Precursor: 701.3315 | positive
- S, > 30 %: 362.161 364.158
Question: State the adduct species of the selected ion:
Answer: [2M+Na]+
Question: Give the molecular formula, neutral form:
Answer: C17H26ClN3O2
Question: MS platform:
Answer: Bruker timsTOF Pro 2
Question: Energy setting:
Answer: 20 eV
Question: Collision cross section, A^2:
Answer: 263.7
